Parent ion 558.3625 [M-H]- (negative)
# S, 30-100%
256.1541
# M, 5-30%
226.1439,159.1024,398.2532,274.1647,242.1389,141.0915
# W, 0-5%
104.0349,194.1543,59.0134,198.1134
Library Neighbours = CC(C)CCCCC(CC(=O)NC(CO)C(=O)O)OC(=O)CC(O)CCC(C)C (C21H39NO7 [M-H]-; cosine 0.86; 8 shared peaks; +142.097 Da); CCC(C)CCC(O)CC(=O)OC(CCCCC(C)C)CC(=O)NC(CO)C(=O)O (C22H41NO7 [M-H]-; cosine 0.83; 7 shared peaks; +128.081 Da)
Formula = C29H53NO9
Diagnostic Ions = 59.0134 = acetate or sugar cross-ring ion
Class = Carboxylic acids and derivatives / Amino acids, peptides, and analogues
Groups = carboxylic acid, ester, amide, alcohol
Name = 3-hydroxy-2-[3-[3-(3-hydroxy-6-methylheptanoyl)oxy-6-methylheptanoyl]oxy-8-methylnonanoyl]amino]propanoic acid
Smiles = CC(C)CCCCC(CC(=O)NC(CO)C(=O)O)OC(=O)CC(CCC(C)C)OC(=O)CC(O)CCC(C)C
Instrument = Orbitrap ID-X
Collision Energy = NCE 30
